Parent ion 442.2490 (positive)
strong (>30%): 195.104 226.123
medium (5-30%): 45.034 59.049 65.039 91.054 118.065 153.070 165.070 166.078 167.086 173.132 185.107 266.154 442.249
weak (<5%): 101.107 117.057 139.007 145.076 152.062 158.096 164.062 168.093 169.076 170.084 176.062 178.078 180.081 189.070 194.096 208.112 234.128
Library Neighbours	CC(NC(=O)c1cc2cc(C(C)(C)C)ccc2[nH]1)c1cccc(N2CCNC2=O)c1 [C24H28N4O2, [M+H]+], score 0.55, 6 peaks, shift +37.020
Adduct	[M+H-H2O]+
Formula	C28H33N3O3
Precursor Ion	C28H32N3O2+
Smiles	COCc1ccc(-c2ccc(N(CC(N)C(C)OC)C(=O)C3CC3c3ccccn3)cc2)cc1
Instrument	Orbitrap ID-X, MSn scans merged into one pseudo-MS2
Collision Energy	stepped or merged NCE 20/40/45/60
